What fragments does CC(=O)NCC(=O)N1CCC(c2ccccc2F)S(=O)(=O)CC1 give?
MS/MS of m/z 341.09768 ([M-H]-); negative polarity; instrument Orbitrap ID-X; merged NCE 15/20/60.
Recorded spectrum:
63.96183 / 14% O2S-
64.96970 / 11% HO2S-
82.02927 / 10% C4H4NO-
90.98537 / 12% C2H3O2S-
98.02417 / 15% C4H4NO2-
132.08110 / 15% C9H10N-
198.09193 / 8% C13H12NO-
215.11699 / 8%
235.12417 / 100% C13H16FN2O-
257.12816 / 16% C15H17N2O2-
277.13466 / 83% C15H18FN2O2-
341.09647 / 14% C15H18FN2O4S-
